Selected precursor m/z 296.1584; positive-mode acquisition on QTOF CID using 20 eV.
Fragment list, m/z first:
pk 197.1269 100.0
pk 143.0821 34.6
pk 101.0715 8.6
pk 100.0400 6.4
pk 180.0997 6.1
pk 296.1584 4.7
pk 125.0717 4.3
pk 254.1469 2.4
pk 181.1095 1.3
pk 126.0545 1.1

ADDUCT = [M+H]+
FORMULA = C12H20F3N3O2
GROUPS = amide, tertiary amine, piperazine, trifluoromethyl
SMILES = CC(=O)NCC(=O)N1CCN(CC(F)(F)F)CC1(C)C
